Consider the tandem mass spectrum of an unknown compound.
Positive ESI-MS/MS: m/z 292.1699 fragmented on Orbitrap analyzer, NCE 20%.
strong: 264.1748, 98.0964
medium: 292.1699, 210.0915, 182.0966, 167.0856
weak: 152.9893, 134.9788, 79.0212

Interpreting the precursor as [M+H-H2O]+ gives M = 292.1699 + 17.0033, i.e. 309.1732 Da.
Mass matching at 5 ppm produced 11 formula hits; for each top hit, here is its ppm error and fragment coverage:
C11H25FN5O2P +0.6 ppm, 98%
C20H23NO2 +1.0 ppm, 98%
C10H21F2N7O2 +2.3 ppm, 98%
C12H27N3O4S +3.1 ppm, 78%
C10H24FN7OS -4.9 ppm, 46%
Tied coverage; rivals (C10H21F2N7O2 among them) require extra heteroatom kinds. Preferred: C20H23NO2, +1.0 ppm, RDBE 10.
Formulas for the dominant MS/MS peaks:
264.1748 C19H22N+, loss of carbon monoxide (CO)
210.0915 C14H12NO+, loss of C6H10
182.0966 C13H12N+, loss of C7H10O
167.0856 C13H11+, loss of C7H11NO
98.0964 C6H12N+, loss of C14H10O
The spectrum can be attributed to Benzenamine, N-cyclohexyl-alpha-hydroxy-alpha-phenyl-, C20H23NO2, O=C(NC1CCCCC1)C(O)(c1ccccc1)c1ccccc1.
